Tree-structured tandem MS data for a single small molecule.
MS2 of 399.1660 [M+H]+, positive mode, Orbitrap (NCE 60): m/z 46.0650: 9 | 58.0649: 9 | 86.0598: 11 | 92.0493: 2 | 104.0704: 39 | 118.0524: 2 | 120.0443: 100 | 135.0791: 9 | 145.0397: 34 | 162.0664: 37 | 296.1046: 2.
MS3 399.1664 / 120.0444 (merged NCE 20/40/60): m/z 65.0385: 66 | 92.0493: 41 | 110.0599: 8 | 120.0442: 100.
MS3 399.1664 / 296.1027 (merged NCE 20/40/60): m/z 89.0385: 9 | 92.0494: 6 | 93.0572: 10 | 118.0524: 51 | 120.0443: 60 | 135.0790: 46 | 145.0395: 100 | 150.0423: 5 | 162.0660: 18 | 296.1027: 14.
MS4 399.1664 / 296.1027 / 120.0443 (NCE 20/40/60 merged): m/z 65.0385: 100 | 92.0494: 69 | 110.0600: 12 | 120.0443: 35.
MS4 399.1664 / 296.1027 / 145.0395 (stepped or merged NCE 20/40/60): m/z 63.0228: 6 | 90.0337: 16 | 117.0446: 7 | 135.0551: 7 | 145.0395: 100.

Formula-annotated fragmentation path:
C20H23N4O5+, minus C4H9NO2 gives C16H14N3O3+, minus C8H9NO2 gives C8H5N2O+
Neutral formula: C20H22N4O5
Structure, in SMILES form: CN(C)C(=O)COC(=O)Cc1ccc(OC(=O)c2ccc(N=C(N)N)cc2)cc1
Chemical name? Camostat Mesilate
